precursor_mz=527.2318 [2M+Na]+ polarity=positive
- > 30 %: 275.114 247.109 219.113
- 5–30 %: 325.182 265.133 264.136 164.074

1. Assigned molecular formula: C11H16N4O3
2. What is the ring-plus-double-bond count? 6
3. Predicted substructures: amide, lactam, methoxy, pyrazole
4. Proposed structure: O(C)CCN1CN(C(=O)c2cc(C)n[nH]2)CC1=O
5. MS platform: Bruker timsTOF Pro 2
6. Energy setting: 40 eV
7. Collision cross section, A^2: 273.9
